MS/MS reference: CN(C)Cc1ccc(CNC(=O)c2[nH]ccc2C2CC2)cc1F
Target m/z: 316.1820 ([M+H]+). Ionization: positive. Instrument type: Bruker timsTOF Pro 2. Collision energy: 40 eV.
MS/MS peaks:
79.055 0.05 | 80.050 0.02 (C5H6N+) | 83.030 0.05 | 106.066 0.39 | 108.082 0.04 | 109.046 1.00 (C7H6F+) | 120.045 0.03 (C7H6NO+) | 123.062 0.03 (C8H8F+) | 134.061 0.05 (C8H8NO+) | 137.064 0.04 (C8H8FN+) | 138.072 0.05 (C8H9FN+) | 147.056 0.16 (C8H7N2O+) | 161.072 0.02 (C9H9N2O+) | 162.079 0.09 (C9H10N2O+)
Collision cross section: 185.4
